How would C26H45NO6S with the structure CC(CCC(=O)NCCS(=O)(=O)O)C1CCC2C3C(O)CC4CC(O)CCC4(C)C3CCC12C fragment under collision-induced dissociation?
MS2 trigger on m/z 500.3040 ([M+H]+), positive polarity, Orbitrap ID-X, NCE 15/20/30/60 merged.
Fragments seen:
72.0803 <30> | 81.0699 <34> | 93.0700 <29> | 95.0856 <29> | 105.0700 <25> | 107.0857 <32> | 119.0857 <28> | 121.1014 <24> | 126.0219 <95> | 133.1014 <32> | 147.1171 <22> | 464.2828 <100>
